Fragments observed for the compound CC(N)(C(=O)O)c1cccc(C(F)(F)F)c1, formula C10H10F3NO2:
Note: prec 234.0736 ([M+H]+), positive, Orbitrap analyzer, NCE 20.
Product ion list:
SMALL PEAKS [≤ 5 %]: 188.0680 [C9H9F3N+] / 234.0739 [C10H11F3NO2+]
MID-SIZE PEAKS [5–30 %]: 197.0407 [C10H7F2O2+] / 199.0364 [C10H6F3O+]
BIG PEAKS [> 30 %]: 171.0414 [C9H6F3+] / 189.0520 [C9H8F3O+] / 217.0471 [C10H8F3O2+]
